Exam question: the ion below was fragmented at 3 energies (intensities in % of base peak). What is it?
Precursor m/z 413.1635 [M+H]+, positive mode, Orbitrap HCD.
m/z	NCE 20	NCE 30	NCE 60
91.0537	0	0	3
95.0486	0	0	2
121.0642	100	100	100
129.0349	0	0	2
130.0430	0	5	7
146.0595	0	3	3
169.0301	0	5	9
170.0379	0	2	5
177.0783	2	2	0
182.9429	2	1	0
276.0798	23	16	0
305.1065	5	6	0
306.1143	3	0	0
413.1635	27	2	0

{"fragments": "276.0798 C13H14N3O2S+, 121.0642 C8H9O+", "formula": "C21H24N4O3S", "smiles": "COc1ccc(CNC(=O)CSc2nnc(COc3ccccc3C)n2C)cc1"}
